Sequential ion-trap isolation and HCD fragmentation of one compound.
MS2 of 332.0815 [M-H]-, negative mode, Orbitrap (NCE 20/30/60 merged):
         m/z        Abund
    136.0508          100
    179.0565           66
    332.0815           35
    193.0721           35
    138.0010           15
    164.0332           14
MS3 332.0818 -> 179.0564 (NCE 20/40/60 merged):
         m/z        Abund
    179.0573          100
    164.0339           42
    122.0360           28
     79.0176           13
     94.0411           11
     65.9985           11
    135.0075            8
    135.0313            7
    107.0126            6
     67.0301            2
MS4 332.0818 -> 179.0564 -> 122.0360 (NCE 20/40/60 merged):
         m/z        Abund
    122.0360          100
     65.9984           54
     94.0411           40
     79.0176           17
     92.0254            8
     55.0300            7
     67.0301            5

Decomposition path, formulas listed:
C14H14N5O3S- -(C7H7NOS)-> C7H7N4O2- -(C2H3NO)-> C5H4N3O-
1. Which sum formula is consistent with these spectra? C14H15N5O3S
2. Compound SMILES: Cn1c(=O)c2c(ncn2CC(=O)NCc2ccsc2)n(C)c1=O
